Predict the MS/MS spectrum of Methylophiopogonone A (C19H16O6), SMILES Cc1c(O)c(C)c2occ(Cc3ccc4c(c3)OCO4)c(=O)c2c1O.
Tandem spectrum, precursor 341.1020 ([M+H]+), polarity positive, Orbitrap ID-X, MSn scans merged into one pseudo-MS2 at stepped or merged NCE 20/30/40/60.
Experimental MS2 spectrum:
#Ion m/z	relative abundance	assignment
55.0178	57
79.0541	47	C6H7+
83.0126	110
91.0541	83	C7H7+
95.0490	39	C6H7O+
115.0541	42
135.0803	43
165.0545	46	C9H9O3+
179.0338	58
191.0701	176	C11H11O3+
219.0652	999	C12H11O4+
341.1016	133	C19H17O6+
